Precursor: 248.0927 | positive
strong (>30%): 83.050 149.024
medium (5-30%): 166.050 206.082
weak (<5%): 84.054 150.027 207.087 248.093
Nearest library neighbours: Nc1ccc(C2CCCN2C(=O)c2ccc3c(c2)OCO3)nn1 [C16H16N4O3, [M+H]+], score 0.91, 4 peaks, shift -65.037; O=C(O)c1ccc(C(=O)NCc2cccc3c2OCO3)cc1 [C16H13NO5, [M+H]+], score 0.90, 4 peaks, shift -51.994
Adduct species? [M+H-NH3]+
What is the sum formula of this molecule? C13H16N2O4
Precursor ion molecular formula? C13H14NO4+
For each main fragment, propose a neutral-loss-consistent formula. 206.082 C11H12NO3+; 166.050 C8H8NO3+; 149.024 C8H5O3+; 83.050 C5H7O+
Please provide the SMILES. CC(C)(CC(N)=O)NC(=O)c1ccc(C(=O)O)cc1
MS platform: Bruker timsTOF Pro 2
Collision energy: 20 eV
Collision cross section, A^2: 163.2
